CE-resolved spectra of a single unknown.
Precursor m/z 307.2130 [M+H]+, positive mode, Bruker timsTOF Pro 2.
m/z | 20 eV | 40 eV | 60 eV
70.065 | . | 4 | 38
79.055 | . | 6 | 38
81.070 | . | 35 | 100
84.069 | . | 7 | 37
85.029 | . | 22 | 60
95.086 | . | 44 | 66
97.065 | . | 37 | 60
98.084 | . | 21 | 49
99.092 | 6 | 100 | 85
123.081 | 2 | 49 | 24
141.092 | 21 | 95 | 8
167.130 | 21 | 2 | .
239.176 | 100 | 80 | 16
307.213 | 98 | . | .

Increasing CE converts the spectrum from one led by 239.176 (C13H23N2O2+) to one led by 81.070 (C6H9+).
Molecular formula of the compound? C16H26N4O2
Proposed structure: CN1CCN(C(=O)CCC2CCCCO2)CC1c1ncc[nH]1
